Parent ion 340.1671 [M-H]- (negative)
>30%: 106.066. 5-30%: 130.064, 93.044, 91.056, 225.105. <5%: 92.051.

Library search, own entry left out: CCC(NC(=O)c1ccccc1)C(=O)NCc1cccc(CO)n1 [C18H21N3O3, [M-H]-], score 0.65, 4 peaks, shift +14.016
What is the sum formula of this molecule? C19H23N3O3
Resolved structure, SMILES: Cc1ccc(-n2ncc(C(=O)N3CCC(C(=O)O)C3)c2C(C)C)cc1
MS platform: Bruker timsTOF Pro 2
Which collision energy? 60 eV
Collision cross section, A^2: 196.7
